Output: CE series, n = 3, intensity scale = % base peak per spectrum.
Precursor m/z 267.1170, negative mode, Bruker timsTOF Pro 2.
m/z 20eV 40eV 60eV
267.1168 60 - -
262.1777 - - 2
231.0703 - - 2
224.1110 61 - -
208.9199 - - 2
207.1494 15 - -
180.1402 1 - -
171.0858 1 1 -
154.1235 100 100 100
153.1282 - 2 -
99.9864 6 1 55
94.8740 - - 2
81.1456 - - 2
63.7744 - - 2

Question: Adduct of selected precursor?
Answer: [M-H]-
Question: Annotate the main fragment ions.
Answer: 154.1235 C9H16NO-; 99.9864 C3H2NOS-
Question: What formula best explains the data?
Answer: C13H20N2O2S
Question: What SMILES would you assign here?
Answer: CC(C)(C)C1CC(C(=O)NCc2csc(=O)[nH]2)C1
Question: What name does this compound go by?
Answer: 3-tert-butyl-N-[(2-oxo-2,3-dihydro-1,3-thiazol-4-yl)methyl]cyclobutane-1-carboxamide
